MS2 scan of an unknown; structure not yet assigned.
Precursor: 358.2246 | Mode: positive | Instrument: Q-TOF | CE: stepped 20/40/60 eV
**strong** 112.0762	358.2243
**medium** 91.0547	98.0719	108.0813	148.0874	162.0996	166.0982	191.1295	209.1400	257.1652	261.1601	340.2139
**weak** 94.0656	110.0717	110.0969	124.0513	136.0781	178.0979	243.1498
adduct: [M+H]+
formula: C19H27N5O2
smiles: CN(Cc1ccccc1)C(=O)CN1CCCC(O)(Cc2nncn2C)C1
